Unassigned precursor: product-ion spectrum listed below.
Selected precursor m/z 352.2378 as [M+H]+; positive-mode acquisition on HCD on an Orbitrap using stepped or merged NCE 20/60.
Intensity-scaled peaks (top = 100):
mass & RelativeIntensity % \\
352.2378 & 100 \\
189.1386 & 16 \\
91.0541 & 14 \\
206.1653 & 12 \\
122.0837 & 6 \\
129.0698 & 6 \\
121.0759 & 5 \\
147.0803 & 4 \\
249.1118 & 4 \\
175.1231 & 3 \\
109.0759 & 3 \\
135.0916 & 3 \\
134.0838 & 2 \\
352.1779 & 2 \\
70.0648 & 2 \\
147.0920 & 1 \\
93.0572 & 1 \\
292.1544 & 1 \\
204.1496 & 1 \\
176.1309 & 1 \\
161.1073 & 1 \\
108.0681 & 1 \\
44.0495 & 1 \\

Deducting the [M+H]+ adduct from the precursor gives 352.2378 - 1.0073 = 351.2305 Da.
Filtering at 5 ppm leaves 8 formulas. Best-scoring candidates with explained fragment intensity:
C22H29N3O -1.5 ppm, 94%
C15H26FN9 +2.9 ppm, 90%
C19H30FN3O2 -4.8 ppm, 94%
Parsimony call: C22H29N3O (-1.5 ppm, RDBE 10) beats C19H30FN3O2, which covers the fragments equally but needs more heteroatom kinds.
Top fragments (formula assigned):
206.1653 C12H20N3+, loss of C10H10O
189.1386 C12H17N2+, loss of C10H13NO
129.0698 C10H9+, loss of C12H21N3O
122.0837 C7H10N2+, loss of C15H20NO
91.0541 C7H7+, loss of C15H23N3O; benzyl/tropylium
Which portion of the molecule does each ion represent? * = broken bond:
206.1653 *NCC1CCN(c2ccnc(C)c2)CC1
189.1386 *CC1CCN(c2ccnc(C)c2)CC1
91.0541 *Cc1ccccc1
Compound: Cc1cc(N2CCC(CNC(=O)CCCc3ccccc3)CC2)ccn1; Formula: C22H29N3O
